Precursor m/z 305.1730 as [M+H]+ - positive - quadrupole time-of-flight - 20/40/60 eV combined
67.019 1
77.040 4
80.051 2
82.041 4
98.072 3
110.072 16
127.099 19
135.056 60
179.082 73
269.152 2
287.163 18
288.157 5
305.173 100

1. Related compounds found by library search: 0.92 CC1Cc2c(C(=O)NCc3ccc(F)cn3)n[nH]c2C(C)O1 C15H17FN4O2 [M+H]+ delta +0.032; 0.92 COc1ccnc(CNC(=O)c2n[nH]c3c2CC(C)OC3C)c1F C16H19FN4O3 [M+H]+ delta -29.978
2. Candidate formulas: C16H23F3O2 (+2.3 ppm), C14H20N6O2 (+3.1 ppm), C8H22F2N6O4 (-4.4 ppm), C11H24ClF3N4 (+5.1 ppm); 23 CHNOPSFCl formulas within 10 ppm
3. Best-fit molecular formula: C14H20N6O2
4. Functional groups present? amide, pyrazole
5. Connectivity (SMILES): CCn1ncnc1CNC(=O)c1n[nH]c2c1CC(C)OC2C
